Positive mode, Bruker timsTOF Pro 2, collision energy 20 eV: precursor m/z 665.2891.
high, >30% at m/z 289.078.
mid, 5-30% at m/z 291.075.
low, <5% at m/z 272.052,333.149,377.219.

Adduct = [2M+H]+
Formula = C17H21ClN4O
Precursor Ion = C34H43Cl2N8O2+
